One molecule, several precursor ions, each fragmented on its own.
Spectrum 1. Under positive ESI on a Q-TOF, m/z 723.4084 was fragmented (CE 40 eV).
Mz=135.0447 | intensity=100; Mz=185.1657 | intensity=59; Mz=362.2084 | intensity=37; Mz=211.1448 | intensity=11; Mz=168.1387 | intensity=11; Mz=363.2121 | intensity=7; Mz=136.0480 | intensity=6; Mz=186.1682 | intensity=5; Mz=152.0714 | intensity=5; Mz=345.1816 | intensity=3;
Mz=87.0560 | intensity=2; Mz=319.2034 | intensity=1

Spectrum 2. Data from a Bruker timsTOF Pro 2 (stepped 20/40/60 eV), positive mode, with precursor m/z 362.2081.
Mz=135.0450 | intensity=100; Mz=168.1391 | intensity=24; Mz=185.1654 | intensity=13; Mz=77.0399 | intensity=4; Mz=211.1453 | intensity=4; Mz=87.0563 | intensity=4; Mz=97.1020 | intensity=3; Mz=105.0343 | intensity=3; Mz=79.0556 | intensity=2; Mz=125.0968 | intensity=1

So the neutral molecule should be 361.2006 from 723.4084 as [2M+H]+, 361.2008 from 362.2081 as [M+H]+.
formula: C19H27N3O4
fragments: from the [2M+H]+ precursor, 362.2084 C19H28N3O4+; 211.1448 C11H19N2O2+; 185.1657 C10H21N2O+; 168.1387 C10H18NO+; 135.0447 C8H7O2+
smiles: O=C(CC1CCCCC1)NCCNC(=O)NCc1ccc2c(c1)OCO2
